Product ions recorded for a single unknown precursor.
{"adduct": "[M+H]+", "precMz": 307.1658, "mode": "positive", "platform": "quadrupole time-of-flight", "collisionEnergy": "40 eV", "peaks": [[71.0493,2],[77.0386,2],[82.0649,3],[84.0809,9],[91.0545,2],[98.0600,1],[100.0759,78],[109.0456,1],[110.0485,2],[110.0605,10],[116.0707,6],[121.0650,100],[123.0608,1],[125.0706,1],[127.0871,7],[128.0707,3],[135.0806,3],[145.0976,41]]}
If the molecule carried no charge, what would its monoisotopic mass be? 306.1580. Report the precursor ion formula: C16H23N2O4+. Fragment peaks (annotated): 145.0976 C6H13N2O2+; 121.0650 C8H9O+; 110.0605 C6H8NO+; 100.0759 C5H10NO+; 84.0809 C5H10N+. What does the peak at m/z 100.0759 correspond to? C5H10NO+. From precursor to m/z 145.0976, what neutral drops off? C10H10O2. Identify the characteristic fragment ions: 121.0650 = methoxybenzyl, 91.0545 = benzyl/tropylium, 84.0809 = tetrahydropyridinium (piperidine type), 77.0386 = phenyl. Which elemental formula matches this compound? C16H22N2O4. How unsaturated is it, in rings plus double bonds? 7. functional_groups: amide, alcohol, methoxy, benzene ring, piperidine. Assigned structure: COc1ccc(CCC(=O)N2CCCC(O)(C(N)=O)C2)cc1.
